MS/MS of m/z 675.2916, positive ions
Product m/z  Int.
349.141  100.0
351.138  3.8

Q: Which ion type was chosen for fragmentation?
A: [2M+Na]+
Q: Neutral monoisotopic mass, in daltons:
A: 326.1510
Q: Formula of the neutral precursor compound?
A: C15H23ClN4O2
Q: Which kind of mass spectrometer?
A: Bruker timsTOF Pro 2
Q: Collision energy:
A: 20 eV
Q: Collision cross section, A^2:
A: 270.2
